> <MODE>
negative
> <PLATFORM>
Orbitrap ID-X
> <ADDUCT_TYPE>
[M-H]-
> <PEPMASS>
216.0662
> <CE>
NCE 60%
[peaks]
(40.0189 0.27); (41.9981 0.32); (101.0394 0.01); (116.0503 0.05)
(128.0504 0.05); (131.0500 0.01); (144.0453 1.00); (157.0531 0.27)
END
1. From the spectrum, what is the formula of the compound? C12H11NO3
2. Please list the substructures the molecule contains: carboxylic acid, benzene ring, pyridine
3. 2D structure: CC(C(=O)O)n1ccc2ccccc2c1=O
